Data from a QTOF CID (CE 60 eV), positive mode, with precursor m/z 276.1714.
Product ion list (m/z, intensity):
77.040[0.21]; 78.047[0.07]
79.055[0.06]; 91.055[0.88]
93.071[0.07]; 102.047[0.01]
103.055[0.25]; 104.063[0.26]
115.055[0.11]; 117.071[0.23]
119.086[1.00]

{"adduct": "[M+H]+", "formula": "C15H21N3O2", "groups": "amide, tertiary amine, benzene ring, pyrrolidine", "smiles": "NC(=O)C1CN(Cc2ccc(C)cc2C)CC1C(N)=O"}
